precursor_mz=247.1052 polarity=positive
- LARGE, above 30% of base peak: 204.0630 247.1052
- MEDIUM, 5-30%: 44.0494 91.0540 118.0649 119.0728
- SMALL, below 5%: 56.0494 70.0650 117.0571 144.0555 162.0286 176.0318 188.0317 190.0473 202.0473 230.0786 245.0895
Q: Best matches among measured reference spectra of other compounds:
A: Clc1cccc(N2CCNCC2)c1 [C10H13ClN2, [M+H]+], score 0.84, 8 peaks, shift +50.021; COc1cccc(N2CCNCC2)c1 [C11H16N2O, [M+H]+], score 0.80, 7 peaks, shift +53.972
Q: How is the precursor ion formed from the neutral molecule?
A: [M+H]+
Q: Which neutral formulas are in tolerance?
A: C11H13F3N2O (-0.3 ppm), C9H10N8O (+0.7 ppm), C9H18N4S2 (+2.6 ppm), C13H17ClF2 (-3.1 ppm), C14H12F2N2 (+4.3 ppm); 6 CHNOPSFCl formulas within 5 ppm
Q: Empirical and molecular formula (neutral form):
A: C11H13F3N2O
Q: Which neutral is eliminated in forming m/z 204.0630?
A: C2H5N
Q: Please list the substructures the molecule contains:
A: secondary amine, aniline nitrogen, benzene ring, piperazine, trifluoromethyl
Q: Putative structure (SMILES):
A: FC(F)(F)Oc1ccc(N2CCNCC2)cc1
Q: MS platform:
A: Orbitrap ID-X
Q: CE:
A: NCE 20/45/60 merged
